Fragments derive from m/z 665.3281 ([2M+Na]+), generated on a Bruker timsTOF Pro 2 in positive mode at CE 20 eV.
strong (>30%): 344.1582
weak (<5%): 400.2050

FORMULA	C16H23N3O4
FRAGMENTS	344.1582 C16H23N3NaO4+
